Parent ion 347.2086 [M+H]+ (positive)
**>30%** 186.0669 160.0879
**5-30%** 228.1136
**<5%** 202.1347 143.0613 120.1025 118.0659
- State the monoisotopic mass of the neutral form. 346.2005
- State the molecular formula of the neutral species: C18H26N4O3
- Formula, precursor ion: C18H27N4O3+
- Canonical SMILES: COCCC(CO)NC(=O)Nc1cc(-c2ccccc2)nn1C(C)C
- MS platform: Bruker timsTOF Pro 2
- Collision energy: 40 eV
- CCS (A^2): 190.0
